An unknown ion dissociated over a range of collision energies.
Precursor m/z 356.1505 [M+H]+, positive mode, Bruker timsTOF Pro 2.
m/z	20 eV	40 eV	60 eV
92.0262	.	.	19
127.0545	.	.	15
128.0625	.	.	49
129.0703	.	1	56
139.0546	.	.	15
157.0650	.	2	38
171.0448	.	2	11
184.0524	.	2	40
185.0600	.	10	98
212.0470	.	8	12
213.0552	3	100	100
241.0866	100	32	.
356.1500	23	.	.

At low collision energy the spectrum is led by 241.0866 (C15H13O3+); at high energy, 213.0552 (C13H9O3+) takes over.
Formula: C20H21NO5. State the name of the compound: 1-[2-(2-ethoxyphenoxy)benzoyl]pyrrolidine-3-carboxylic acid. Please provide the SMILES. CCOc1ccccc1Oc1ccccc1C(=O)N1CCC(C(=O)O)C1.
